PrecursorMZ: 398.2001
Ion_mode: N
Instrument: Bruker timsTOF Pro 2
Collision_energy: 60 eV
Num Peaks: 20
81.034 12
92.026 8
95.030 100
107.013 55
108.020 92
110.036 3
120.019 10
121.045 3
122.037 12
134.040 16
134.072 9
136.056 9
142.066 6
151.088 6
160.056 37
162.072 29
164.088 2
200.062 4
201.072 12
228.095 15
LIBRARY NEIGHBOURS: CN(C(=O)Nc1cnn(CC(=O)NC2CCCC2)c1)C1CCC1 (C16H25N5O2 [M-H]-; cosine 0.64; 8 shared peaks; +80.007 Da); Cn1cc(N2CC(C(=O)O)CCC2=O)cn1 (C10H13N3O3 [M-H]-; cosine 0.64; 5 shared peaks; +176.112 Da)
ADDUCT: [M-H]-
FORMULA: C21H26FN5O2
FRAGMENTS: 162.072 C10H9FN-, 160.056 C10H7FN-, 134.072 C7H8N3-, 134.040 C8H5FN-, 120.019 C5H2N3O-, 108.020 C4H2N3O-, 95.030 C6H4F-, 81.034 C5H5O-
SMILES: O=C(Cn1cc(NC(=O)N2CCCC2c2ccc(F)cc2)cn1)NC1CCCC1
